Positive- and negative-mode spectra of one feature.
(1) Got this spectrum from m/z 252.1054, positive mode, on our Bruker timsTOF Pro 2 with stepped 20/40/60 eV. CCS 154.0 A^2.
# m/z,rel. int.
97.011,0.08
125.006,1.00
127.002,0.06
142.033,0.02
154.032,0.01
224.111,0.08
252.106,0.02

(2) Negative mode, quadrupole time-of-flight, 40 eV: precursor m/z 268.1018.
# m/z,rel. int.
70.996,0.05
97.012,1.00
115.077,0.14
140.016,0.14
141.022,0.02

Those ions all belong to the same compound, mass 269.1087 from 252.1054 as [M+H-H2O]+; 269.1091 from 268.1018 as [M-H]-.
Which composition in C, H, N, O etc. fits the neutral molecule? C13H19NO3S. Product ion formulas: from the [M+H-H2O]+ precursor, 224.111 C12H18NOS+; 125.006 C6H5OS+; 97.011 C5H5S+. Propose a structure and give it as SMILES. CCC(CC)(CNC(=O)c1sccc1C)C(=O)O.
